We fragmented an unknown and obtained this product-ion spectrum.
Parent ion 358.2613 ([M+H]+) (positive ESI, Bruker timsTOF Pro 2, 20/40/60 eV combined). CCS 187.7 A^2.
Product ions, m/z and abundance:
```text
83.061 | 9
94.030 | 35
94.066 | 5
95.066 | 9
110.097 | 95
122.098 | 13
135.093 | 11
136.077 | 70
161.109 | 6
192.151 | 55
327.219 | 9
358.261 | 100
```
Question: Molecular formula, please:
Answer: C20H31N5O
Question: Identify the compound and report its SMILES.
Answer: CC(C)n1cccc1C(=O)N(C)CC1CCCN(C)C1c1cncn1C
